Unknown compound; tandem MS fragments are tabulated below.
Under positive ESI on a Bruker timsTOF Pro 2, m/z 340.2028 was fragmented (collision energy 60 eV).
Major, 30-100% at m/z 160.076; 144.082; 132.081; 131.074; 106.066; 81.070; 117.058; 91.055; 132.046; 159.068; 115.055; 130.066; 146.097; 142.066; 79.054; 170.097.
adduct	[M+H]+
neutral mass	339.1947
diagnostic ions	91.055 = benzyl/tropylium
formula	C20H25N3O2
rdbe	10
smiles	CC(C)CC1(C(=O)Nc2cccc(Cn3cccnc3=O)c2)CCC1
